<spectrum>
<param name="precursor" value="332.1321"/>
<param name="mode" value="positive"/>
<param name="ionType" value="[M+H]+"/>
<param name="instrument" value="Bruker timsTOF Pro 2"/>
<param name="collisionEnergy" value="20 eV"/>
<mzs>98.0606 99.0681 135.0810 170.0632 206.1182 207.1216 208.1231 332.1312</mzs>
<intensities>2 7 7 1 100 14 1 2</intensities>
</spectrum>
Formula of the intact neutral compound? C18H21NO3S. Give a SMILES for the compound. Cc1cccc(OC(C)C(=O)NCCS(=O)c2ccccc2)c1.
